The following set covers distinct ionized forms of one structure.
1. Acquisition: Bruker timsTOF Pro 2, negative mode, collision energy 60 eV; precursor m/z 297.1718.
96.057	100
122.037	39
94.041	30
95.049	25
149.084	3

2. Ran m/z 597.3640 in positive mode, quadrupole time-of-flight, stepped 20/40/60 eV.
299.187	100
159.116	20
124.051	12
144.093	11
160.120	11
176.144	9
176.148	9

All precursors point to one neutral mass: 298.1791 from 297.1718 as [M-H]-, 298.1784 from 597.3640 as [2M+H]+.
{"formula": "C17H22N4O", "fragments": "from the [M-H]- precursor, 122.037 C5H4N3O-, 96.057 C4H6N3-, 95.049 C6H7O-, 94.041 C4H4N3-", "smiles": "[nH]1nc(C)nc1CC(=O)N1CCCC1c1cccc(C)c1C"}
